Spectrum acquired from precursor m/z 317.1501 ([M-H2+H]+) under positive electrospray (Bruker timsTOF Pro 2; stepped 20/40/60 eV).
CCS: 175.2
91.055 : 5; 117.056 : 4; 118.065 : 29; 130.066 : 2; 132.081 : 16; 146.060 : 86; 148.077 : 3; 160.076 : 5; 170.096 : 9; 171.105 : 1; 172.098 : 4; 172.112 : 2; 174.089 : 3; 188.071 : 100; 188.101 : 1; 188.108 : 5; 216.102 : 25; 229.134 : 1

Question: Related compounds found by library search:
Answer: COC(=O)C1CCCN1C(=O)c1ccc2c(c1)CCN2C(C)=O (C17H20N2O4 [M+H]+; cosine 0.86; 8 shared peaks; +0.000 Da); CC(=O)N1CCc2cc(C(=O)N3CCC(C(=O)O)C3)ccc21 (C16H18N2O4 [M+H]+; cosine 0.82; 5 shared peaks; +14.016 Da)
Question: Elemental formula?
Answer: C17H22N2O4
Question: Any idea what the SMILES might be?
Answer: CN(CCC(=O)O)C(=O)CCCN1C(=O)CCc2ccccc21
